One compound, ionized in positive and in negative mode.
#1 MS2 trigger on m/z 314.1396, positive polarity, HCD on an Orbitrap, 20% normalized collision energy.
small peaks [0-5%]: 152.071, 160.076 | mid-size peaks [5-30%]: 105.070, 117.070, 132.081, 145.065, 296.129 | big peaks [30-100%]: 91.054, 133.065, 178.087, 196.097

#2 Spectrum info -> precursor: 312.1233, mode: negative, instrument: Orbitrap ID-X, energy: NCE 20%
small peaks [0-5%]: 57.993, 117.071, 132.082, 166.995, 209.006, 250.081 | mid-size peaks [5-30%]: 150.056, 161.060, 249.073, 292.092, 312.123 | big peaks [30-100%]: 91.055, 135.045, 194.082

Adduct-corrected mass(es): 313.1323 from 314.1396 as [M+H]+; 313.1306 from 312.1233 as [M-H]-.
- What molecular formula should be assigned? C18H19NO4
- Annotate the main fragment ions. from the [M+H]+ precursor, 196.097 C10H14NO3+, 178.087 C10H12NO2+, 145.065 C10H9O+, 133.065 C9H9O+, 91.054 C7H7+
- Chemical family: Phenylpropanoids and polyketides > Phenylpropanoic acids
- Known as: CPA inhibitor
- Propose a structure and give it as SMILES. C(c1ccccc1)C(CN(O)C(=O)Cc1ccccc1)C(=O)O
